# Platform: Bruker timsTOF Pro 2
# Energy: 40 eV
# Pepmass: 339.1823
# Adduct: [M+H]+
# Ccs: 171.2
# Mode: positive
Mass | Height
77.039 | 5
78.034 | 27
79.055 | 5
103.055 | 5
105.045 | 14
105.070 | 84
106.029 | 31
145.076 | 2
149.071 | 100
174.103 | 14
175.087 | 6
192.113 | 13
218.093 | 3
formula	C19H22N4O2
precursor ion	C19H23N4O2+
smiles	Cc1ccccc1CNC(=O)N1CCN(C(=O)c2ccccn2)CC1
